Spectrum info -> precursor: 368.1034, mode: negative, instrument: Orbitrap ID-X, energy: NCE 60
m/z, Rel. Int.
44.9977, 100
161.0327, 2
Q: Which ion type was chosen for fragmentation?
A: [M+HCOO]-
Q: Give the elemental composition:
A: C13H17N5O3S
Q: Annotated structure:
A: Cn1nnnc1-c1cccc(S(=O)(=O)N2CCC(CO)C2)c1
